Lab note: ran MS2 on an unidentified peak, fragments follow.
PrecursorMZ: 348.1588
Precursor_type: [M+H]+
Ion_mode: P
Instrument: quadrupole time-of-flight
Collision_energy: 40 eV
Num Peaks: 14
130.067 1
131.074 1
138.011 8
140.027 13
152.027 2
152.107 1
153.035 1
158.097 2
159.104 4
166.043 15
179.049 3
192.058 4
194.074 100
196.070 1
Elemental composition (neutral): C17H22ClN5O
Compound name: N-[1-(4-chlorophenyl)piperidin-4-yl]-N-methyl-3-(1H-1,2,4-triazol-1-yl)propanamide
2D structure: CN(C(=O)CCn1cncn1)C1CCN(c2ccc(Cl)cc2)CC1
